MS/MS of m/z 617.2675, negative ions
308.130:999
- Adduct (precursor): [2M-H]-
- Mass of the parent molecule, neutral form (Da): 309.1376
- Anyone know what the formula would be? C16H20FNO4
- Which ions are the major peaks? 308.130 C16H19FNO4-
- MS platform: Bruker timsTOF Pro 2
- Collision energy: 20 eV
- CCS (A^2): 243.4
